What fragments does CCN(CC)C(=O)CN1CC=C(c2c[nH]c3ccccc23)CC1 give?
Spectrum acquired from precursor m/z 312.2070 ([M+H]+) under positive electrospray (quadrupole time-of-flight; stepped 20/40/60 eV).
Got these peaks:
Intense [> 30 %]: 143.118 [C7H15N2O+], 86.096 [C5H12N+] | Moderate [5–30 %]: 182.097 [C13H12N+], 72.081 [C4H10N+], 74.096 [C4H12N+] | Faint [≤ 5 %]: 167.073 [C12H9N+]
CCS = 183.7
